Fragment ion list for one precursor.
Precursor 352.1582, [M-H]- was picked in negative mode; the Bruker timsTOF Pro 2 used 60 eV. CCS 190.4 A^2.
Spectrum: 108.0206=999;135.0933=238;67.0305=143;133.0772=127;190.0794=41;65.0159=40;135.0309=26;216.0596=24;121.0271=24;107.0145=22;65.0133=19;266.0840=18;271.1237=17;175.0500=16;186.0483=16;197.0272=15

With [M-H]- as the ion type, we get M = 352.1582 + 1.0073 = 353.1655.
Accurate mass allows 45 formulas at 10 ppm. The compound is C19H20FN5O (+0.8 ppm, 12 rings plus double bonds).
Product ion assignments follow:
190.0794 C10H9FN3-, loss of C9H10N2O
133.0772 C8H9N2-, loss of C11H10FN3O
108.0206 C4H2N3O-, loss of C15H17FN2
67.0305 C3H3N2-, loss of C16H16FN3O
Pieces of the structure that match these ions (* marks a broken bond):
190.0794 *Nc1ccnn1Cc1ccc(F)cc1
133.0772 *c1ccn(C2CCCC2)n1
The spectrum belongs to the C19H20FN5O compound O=C(Nc1ccnn1Cc1ccc(F)cc1)c1ccn(C2CCCC2)n1.
